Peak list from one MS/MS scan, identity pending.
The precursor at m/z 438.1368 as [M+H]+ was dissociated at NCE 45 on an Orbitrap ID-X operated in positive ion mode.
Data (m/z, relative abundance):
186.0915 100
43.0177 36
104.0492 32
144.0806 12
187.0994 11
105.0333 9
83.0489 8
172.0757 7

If [M+H]+ is correct, the neutral compound is 438.1368 - 1.0073 = 437.1295 Da.
111 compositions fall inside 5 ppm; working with C24H23NO5S (-0.4 ppm; RDBE 14).
Formulas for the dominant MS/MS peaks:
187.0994 C12H13NO+, loss of C12H11O4S
186.0915 C12H12NO+, loss of C12H12O4S
172.0757 C11H10NO+, loss of C13H14O4S
144.0806 C10H10N+, loss of C14H14O5S
43.0177 C2H3O+, loss of C22H21NO4S
Product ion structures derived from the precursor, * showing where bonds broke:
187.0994 *CCc1nc(-c2ccccc2)oc1C
186.0915 *CCc1nc(-c2ccccc2)oc1C
172.0757 *Cc1nc(-c2ccccc2)oc1C
The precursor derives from Aleglitazar (C24H23NO5S), SMILES COC(Cc1ccc(OCCc2nc(-c3ccccc3)oc2C)c2ccsc12)C(=O)O.
State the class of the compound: Oxazoles
